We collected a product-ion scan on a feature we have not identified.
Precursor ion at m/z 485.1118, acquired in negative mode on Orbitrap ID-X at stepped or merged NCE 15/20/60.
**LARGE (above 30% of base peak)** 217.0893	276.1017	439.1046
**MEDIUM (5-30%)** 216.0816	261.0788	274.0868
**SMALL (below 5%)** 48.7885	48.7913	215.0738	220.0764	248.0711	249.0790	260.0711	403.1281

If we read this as [M+HCOO]-, the neutral should be 485.1118 - 44.9982 = 440.1136 Da.
With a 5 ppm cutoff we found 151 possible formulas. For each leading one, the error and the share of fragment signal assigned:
C14H22F5N2O6P +0.1 ppm, 99%
C22H21N2O6P -0.3 ppm, 99%
C12H19F2N8O6P +0.6 ppm, 99%
C23H21ClN2O5 -0.7 ppm, 99%
C19H17ClF4N6 -0.8 ppm, 99%
Fragment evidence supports C23H21ClN2O5 and C22H21N2O6P equally; accepted formula C23H21ClN2O5 at -0.7 ppm with RDBE 14.
Explaining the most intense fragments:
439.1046 C23H20ClN2O5-, loss of formic acid from the adduct (CH2O2)
403.1281 C23H19N2O5-, loss of CH3ClO2
274.0868 C18H12NO2-, loss of C6H10ClNO5
261.0788 C14H14ClN2O-, loss of C10H8O6
217.0893 C16H11N-, loss of C8H11ClNO7
216.0816 C16H10N-, loss of C8H12ClNO7
Bond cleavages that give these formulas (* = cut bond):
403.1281 *CC(=O)N1C(C(=O)OC)Cc2c([nH]c3ccccc23)C1c1ccc(C(=O)OC)cc1
274.0868 *Cc1c(C(*)c2ccc(C(=O)OC)cc2)[nH]c2ccccc12
Chemotaxonomic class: Harmala alkaloids
Answer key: RSL3 (C23H21ClN2O5); SMILES COC(=O)c1ccc(C2c3[nH]c4ccccc4c3CC(C(=O)OC)N2C(=O)CCl)cc1
Because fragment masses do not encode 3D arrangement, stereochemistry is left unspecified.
